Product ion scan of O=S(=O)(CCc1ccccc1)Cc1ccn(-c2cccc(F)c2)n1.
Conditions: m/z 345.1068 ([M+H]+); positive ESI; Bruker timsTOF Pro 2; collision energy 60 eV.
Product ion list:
{74.0158, 4}
{75.0233, 10}
{95.0294, 62}
{101.0391, 15}
{107.0297, 12}
{108.0373, 13}
{121.0454, 8}
{122.0408, 17}
{128.0502, 21}
{129.0490, 4}
{134.0405, 76}
{135.0484, 86}
{146.0405, 12}
{147.0480, 7}
{148.0561, 70}
{155.0615, 8}
{158.0403, 3}
{173.0515, 5}
{174.0598, 9}
{175.0672, 100}
